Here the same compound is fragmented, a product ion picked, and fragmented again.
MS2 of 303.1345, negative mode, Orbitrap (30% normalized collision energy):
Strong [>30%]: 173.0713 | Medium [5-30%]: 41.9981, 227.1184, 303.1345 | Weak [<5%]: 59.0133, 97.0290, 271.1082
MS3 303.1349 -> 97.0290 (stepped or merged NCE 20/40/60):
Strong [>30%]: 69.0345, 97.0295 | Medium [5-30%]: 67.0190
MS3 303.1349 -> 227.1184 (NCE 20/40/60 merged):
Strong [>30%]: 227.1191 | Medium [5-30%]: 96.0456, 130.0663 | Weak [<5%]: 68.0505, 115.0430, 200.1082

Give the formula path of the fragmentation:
C16H19N2O4- -(C11H14N2O2)-> C5H5O2-
C16H19N2O4- -(C2H4O3)-> C14H15N2O-
1. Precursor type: [M-H]-
2. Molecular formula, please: C16H20N2O4
3. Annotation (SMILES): COCC(C)(CC(=O)O)NC(=O)c1cccc2c1ccn2C
